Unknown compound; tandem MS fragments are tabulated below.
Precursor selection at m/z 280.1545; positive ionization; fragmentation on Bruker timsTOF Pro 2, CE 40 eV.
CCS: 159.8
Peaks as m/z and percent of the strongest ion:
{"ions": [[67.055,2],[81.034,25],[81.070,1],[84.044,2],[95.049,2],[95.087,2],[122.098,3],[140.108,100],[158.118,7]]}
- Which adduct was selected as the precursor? [M+H]+
- Formula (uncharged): C15H21NO4
- What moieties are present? carboxylic acid; amide; piperidine; furan
- Translate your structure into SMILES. O=C(O)CCC1CCCCN1C(=O)CCc1ccco1
